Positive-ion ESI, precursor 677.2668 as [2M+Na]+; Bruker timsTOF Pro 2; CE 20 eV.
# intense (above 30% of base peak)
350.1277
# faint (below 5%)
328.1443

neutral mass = 327.1383
formula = C18H18FN3O2
